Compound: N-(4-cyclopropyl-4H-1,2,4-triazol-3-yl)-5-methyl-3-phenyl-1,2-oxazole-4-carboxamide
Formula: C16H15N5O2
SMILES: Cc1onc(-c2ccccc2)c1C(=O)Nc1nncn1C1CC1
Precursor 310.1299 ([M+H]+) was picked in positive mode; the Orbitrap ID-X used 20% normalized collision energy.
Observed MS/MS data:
310.1304:100 292.1202:8 268.1198:5 186.0552:32 160.0758:4 151.0616:3 144.0445:72 125.0822:17
